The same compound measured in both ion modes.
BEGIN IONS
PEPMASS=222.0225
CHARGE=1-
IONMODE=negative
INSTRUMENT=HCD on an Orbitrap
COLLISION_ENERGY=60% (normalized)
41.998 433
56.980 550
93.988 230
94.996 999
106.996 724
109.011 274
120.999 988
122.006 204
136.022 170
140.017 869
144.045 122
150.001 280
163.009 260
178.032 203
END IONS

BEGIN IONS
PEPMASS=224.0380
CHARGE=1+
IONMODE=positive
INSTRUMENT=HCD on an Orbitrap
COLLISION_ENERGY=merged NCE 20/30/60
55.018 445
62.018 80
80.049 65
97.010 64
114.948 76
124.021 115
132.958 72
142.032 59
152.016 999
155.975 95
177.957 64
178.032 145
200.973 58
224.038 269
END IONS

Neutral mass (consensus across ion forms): 223.0298 from 222.0225 as [M-H]-, 223.0307 from 224.0380 as [M+H]+
1. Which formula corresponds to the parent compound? C10H9NO3S
2. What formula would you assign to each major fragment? from the [M-H]- precursor, 140.017 C6H6NOS-; 120.999 C6H3NS-; 106.996 C6H3S-; 56.980 C2HS-; 41.998 CNO-
3. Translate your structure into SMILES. O=C1CCSc2ccc(C(=O)O)cc2N1
